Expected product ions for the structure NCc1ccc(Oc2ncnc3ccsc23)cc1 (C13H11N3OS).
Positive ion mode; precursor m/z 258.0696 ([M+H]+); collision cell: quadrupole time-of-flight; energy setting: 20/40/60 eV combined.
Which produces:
```
[77.0392,0.14] C6H5+
[79.0549,0.02] C6H7+
[98.0065,0.03]
[107.0497,0.61] C7H7O+
[125.0172,0.02] C5H5N2S+
[135.0015,0.16] C6H3N2S+
[152.0282,1.00]
[258.0704,0.13] C13H12N3OS+
```
Collision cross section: 160.6
